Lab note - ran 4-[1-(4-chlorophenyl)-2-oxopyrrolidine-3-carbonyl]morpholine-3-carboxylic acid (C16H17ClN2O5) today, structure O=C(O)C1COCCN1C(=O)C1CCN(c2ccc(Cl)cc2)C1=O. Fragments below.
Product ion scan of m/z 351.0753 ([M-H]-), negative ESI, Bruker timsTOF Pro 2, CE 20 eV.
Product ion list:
{"mz_array": [307.0851,130.0511,194.0372,351.0733,166.0428],
 "intensity_array": [1000,972,509,160,29],
 "label": ["C15H16ClN2O3-","C5H8NO3-","C10H9ClNO-","C16H16ClN2O5-","C9H9ClN-"]}
CCS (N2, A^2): 186.5
